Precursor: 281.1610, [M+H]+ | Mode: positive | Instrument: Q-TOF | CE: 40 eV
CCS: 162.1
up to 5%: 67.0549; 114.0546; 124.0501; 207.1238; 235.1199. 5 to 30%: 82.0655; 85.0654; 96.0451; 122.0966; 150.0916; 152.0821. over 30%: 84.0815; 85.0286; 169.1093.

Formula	C13H20N4O3
Smiles	CCOC1CC1C(=O)N1CCC(n2cn[nH]c2=O)CC1
